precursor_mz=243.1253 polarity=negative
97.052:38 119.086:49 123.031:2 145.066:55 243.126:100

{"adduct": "[M-H]-", "formula": "C13H16N4O", "fragments": "145.066 C10H9O-, 119.086 C9H11-, 97.052 C3H5N4-", "groups": "amide, benzene ring", "smiles": "Cc1cc(C)cc(CC(=O)Nc2nncn2C)c1", "instrument": "Bruker timsTOF Pro 2", "collision_energy": "20 eV", "ccs": "164.3"}
